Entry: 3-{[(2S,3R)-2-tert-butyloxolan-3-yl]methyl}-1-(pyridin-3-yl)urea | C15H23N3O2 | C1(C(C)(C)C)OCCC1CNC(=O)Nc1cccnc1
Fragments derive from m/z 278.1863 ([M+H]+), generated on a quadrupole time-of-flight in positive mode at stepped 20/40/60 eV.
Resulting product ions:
+++ above 30% of base peak: 121.0403 [C6H5N2O+] / 278.1867 [C15H24N3O2+] | ++ 5-30%: 95.0610 [C5H7N2+] / 150.0669 [C7H8N3O+] / 138.0667 [C6H8N3O+] | + below 5%: 78.0346 [C5H4N+] / 158.1549 [C9H20NO+]
